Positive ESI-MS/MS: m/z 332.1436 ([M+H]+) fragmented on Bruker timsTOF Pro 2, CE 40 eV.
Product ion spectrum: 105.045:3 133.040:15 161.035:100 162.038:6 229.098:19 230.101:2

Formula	C17H21N3O2S
Rdbe	9
Smiles	O=C(c1ccc2c(c1)[nH]c(=O)n2C1CCCC1)N1CCSCC1
